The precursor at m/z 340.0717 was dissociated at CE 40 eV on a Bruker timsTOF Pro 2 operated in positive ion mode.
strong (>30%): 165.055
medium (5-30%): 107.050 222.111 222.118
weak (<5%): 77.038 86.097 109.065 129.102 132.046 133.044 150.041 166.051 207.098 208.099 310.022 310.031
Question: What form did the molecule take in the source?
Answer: [M+Na]+
Question: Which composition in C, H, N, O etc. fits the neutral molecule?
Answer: C15H15N3O3S
Question: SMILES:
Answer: COc1ccc(OC)c(C(=O)NCc2cn3ccsc3n2)c1
